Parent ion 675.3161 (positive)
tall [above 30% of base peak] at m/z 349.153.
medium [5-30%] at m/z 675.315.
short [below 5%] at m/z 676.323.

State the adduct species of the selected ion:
[2M+Na]+
Deduce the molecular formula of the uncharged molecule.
C19H22N2O3
Key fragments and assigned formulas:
349.153 C19H22N2NaO3+
Instrument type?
Bruker timsTOF Pro 2
CE:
20 eV
Collision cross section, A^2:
272.6
